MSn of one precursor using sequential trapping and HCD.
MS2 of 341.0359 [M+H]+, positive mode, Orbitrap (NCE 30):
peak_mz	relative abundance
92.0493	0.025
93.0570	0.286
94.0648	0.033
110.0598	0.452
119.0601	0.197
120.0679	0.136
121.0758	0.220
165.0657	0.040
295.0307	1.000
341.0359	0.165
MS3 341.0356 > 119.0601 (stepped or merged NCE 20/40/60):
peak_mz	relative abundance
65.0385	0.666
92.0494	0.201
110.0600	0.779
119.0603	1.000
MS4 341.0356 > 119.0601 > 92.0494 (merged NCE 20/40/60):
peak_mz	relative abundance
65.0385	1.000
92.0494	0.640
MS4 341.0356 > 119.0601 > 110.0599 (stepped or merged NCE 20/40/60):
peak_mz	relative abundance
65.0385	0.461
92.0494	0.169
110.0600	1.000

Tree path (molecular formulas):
C14H14ClN2O4S+ -(C7H7ClO4S)-> C7H7N2+ -(CHN)-> C6H6N+
FORMULA: C14H13ClN2O4S
SMILES: O=C(O)CN(Cc1ccccn1)S(=O)(=O)c1cccc(Cl)c1
